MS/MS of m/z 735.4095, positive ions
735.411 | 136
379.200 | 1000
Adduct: [2M+Na]+
Neutral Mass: 356.2100
Formula: C21H28N2O3
Precursor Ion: C42H56N4NaO6+
Fragments: 379.200 C21H28N2NaO3+
Instrument: Bruker timsTOF Pro 2
Collision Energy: 20 eV
Ccs: 266.8
